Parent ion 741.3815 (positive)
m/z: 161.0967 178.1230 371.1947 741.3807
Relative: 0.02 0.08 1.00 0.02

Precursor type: [2M+H]+
Monoisotopic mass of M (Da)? 370.1868
Elemental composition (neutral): C19H25F3N2O2
Detected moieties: urea; benzene ring; trifluoromethyl
Best-matching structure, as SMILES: CCOc1ccc(C2CC2NC(=O)NC2CCC(C(F)(F)F)CC2)cc1
Instrument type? Bruker timsTOF Pro 2
CE: 20 eV
CCS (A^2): 278.9
